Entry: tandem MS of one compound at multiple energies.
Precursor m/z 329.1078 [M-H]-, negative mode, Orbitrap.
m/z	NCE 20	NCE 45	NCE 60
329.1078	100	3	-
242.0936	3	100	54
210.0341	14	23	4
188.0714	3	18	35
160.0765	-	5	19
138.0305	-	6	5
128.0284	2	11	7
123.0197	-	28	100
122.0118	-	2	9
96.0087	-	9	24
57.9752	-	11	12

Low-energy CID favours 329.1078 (C16H17N4O2S-), whereas high-energy CID favours 123.0197 (C5H3N2O2-).
Annotate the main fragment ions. 210.0341 C8H8N3O2S-, 188.0714 C11H10NO2-, 160.0765 C10H10NO-, 128.0284 C4H6N3S-, 123.0197 C5H3N2O2-, 96.0087 C4H2NO2-
Which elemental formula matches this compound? C16H18N4O2S
Molecular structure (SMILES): C(C)c1nnc(NC(=O)C2CC(=O)N(c3cccc(C)c3)C2)s1
Molecule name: N-(5-ethyl-1,3,4-thiadiazol-2-yl)-1-(3-methylphenyl)-5-oxopyrrolidine-3-carboxamide
